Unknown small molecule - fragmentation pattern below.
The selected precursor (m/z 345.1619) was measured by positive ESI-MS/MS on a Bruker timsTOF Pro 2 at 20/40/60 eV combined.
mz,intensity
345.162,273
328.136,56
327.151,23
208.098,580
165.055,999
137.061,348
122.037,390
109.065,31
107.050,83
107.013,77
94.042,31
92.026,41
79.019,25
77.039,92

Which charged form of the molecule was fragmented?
[M+H]+
Which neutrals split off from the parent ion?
H3N (ammonia) to 328.136
State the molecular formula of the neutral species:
C19H21FN2O3
Predicted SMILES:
COc1cc(OC)cc(C(=O)N2CCNCC2c2cccc(F)c2)c1
Identified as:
1-(3,5-dimethoxybenzoyl)-2-(3-fluorophenyl)piperazine
